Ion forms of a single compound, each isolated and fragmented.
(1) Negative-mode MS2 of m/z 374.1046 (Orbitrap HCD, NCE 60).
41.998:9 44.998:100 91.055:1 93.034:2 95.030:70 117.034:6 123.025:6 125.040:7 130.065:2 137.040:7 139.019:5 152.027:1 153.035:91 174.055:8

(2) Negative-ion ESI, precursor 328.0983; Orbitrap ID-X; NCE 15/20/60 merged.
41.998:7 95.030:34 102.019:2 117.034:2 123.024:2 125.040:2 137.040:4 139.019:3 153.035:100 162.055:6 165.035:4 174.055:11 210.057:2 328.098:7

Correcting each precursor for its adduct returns 329.1064 from 374.1046 as [M+HCOO]-, 329.1056 from 328.0983 as [M-H]-.
Q: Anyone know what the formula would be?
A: C18H16FNO4
Q: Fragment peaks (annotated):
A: from the [M+HCOO]- precursor, 174.055 C10H8NO2-, 117.034 C8H5O-, 95.030 C6H4F-, 44.998 CHO2-, 41.998 CNO-
Q: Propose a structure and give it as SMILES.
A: O=C(Cc1ccccc1)NCC(=O)OCC(=O)c1ccc(F)cc1
